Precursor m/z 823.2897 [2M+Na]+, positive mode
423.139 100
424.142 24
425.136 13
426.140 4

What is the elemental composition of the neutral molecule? C18H28N2O4S2. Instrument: Bruker timsTOF Pro 2. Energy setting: 20 eV. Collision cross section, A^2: 289.6.
